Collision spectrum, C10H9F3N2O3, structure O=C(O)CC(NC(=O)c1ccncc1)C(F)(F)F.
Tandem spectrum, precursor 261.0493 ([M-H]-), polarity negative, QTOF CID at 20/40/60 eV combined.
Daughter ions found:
78.0351;7 "C5H4N-"
95.0118;6 "C3H2F3-"
120.0450;3 "C7H6NO-"
121.0406;100 "C6H5N2O-"
129.0452;3 "C8H5N2-"
139.0008;22 "C4H2F3O2-"
149.0517;4
157.0401;3 "C9H5N2O-"
177.0466;14 "C9H6FN2O-"
197.0533;83 "C9H7F2N2O-"
217.0597;5 "C9H8F3N2O-"
261.0505;55 "C10H8F3N2O3-"
CCS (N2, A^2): 207.6
